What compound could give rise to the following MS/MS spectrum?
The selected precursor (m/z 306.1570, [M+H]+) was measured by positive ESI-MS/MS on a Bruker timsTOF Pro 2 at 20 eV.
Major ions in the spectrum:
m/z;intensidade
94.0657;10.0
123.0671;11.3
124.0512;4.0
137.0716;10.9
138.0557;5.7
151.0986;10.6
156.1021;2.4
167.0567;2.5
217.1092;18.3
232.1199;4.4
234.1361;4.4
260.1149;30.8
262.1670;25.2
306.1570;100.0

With [M+H]+ as the ion type, we get M = 306.1570 - 1.0073 = 305.1497.
Searched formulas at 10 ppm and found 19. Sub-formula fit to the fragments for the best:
C11H20FN5O4 -0.7 ppm, 98%
C12H24N3O4P -2.4 ppm, 100%
C13H24ClN3O3 -2.9 ppm, 85%
C14H19N5O3 +3.1 ppm, 100%
C14H27NO2S2 +4.6 ppm, 88%
Fragment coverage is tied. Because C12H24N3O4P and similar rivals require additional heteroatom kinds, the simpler C14H19N5O3 is chosen (+3.1 ppm; RDBE 8).
Explained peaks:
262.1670 C13H20N5O+, loss of carbon dioxide (CO2)
260.1149 C12H14N5O2+, loss of ethanol (C2H6O)
232.1199 C11H14N5O+, loss of C3H6O2
217.1092 C11H13N4O+, loss of C3H7NO2
151.0986 C7H11N4+, loss of C7H9NO3
138.0557 C7H8NO2+, loss of C7H12N4O
137.0716 C7H9N2O+, loss of C7H11N3O2
123.0671 C5H7N4+, loss of C9H13NO3
94.0657 C6H8N+, loss of C8H12N4O3
Parts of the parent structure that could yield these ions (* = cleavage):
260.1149 *C(=O)N1CCCC(c2nc(-c3nc(C)c[nH]3)no2)C1
232.1199 *N1CCCC(c2nc(-c3nc(C)c[nH]3)no2)C1
217.1092 *CCCC(C*)c1nc(-c2nc(C)c[nH]2)no1
138.0557 *COC(=O)N1CCCC(*)C1
We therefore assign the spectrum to CCOC(=O)N1CCCC(c2nc(-c3nc(C)c[nH]3)no2)C1, a compound of formula C14H19N5O3.
